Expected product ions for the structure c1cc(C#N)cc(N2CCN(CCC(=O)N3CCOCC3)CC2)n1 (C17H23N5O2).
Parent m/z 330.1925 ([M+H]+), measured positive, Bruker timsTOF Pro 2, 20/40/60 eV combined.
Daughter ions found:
m/z (Th)|I|Annotation
82.0653|106|C5H8N+
103.0293|231|C6H3N2+
119.0606|42|C7H7N2+
130.0407|46|C7H4N3+
144.0560|91|C8H6N3+
146.0718|571|C8H8N3+
157.0640|54|
170.0720|47|C10H8N3+
172.0877|916|C10H10N3+
186.0906|47|
201.1142|1000|C11H13N4+
330.1928|630|C17H24N5O2+
CCS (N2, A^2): 188.4
